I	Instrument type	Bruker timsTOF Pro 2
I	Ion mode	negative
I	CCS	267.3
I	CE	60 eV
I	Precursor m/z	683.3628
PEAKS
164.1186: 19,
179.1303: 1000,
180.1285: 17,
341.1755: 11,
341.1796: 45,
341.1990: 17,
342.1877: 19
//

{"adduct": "[2M-H]-", "neutral_mass": "342.1856", "formula": "C19H23FN4O", "fragments": "179.1303 C9H15N4-", "smiles": "CCc1nc(C2CCN(C(=O)C3CCc4cc(F)ccc43)CC2)n[nH]1"}
